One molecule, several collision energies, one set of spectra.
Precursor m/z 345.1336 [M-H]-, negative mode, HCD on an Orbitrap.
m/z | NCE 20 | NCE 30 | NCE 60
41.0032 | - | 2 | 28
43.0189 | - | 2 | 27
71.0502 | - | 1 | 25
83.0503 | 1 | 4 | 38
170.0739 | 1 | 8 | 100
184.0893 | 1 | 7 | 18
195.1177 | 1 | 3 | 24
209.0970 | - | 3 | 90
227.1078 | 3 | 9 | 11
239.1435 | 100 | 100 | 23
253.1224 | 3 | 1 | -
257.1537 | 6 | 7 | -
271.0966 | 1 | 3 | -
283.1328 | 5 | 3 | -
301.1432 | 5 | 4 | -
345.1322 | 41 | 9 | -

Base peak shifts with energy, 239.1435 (C17H19O-) first, then 170.0739 (C12H10O-) at the top of the ramp.
{"fragments": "239.1435 C17H19O-; 227.1078 C15H15O2-; 209.0970 C15H13O-; 195.1177 C15H15-; 184.0893 C13H12O-; 170.0739 C12H10O-; 83.0503 C5H7O-; 71.0502 C4H7O-", "formula": "C19H22O6", "np_class": "Terpenoids > Diterpenoids", "smiles": "C=C1CC23CC1C(O)CC2C12C=CC(O)C(C)(C(=O)O1)C2C3C(=O)O", "name": "Gibberellin A30"}
